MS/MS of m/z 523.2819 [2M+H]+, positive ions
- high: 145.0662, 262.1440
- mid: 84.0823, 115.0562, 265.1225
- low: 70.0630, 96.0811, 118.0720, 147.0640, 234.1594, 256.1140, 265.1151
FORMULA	C15H19NO3
PRECURSOR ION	C30H39N2O6+
GROUPS	carboxylic acid, amide, benzene ring
SMILES	CCN(C(=O)c1ccc2c(c1)CCC2)C(C)C(=O)O
INSTRUMENT	Bruker timsTOF Pro 2
COLLISION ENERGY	stepped 20/40/60 eV
